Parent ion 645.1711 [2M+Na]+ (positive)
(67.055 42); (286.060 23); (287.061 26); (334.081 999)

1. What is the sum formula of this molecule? C11H16F3N3O2S
2. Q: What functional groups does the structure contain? sulfonamide, pyrrolidine, pyrazole, trifluoromethyl
3. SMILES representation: Cn1cc(S(=O)(=O)N2CCCC2(C)C)c(C(F)(F)F)n1
4. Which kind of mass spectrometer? Bruker timsTOF Pro 2
5. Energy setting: 60 eV
6. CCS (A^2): 236.7
